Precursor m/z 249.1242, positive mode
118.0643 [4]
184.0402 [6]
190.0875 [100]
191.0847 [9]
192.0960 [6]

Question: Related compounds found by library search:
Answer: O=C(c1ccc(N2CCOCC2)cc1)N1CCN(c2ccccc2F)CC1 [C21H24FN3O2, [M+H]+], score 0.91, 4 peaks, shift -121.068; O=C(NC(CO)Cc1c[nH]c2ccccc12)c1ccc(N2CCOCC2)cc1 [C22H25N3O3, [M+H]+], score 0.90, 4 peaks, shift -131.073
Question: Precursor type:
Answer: [M+H]+
Question: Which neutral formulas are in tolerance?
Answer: C10H17FN2O4 (-1.3 ppm), C13H16N2O3 (+3.3 ppm), C12H21ClO3 (-4.0 ppm), C13H16F4 (-7.6 ppm), C8H16F4N2O2 (+8.6 ppm); 10 CHNOPSFCl formulas within 10 ppm
Question: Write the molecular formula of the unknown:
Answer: C13H16N2O3
Question: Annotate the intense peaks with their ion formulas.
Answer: 191.0847 C10H11N2O2+, 190.0875 C11H12NO2+, 184.0402 C11H6NO2+
Question: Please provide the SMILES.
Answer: c1(C(C)NC(C)=O)cccc(N2CCOC2=O)c1
Question: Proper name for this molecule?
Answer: N-{1-[3-(2-oxo-1,3-oxazolidin-3-yl)phenyl]ethyl}acetamide
Question: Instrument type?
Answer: Bruker timsTOF Pro 2
Question: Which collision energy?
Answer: 20 eV
Question: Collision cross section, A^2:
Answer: 152.0
